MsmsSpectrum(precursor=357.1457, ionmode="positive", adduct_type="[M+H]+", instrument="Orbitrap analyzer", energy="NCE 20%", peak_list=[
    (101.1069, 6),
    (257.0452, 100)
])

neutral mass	356.1381
formula	C20H24N2S2
fragments	257.0452 C15H13S2+; 101.1069 C5H13N2+
smiles	CSc1ccc2c(c1)C(N1CCN(C)CC1)Cc1ccccc1S2
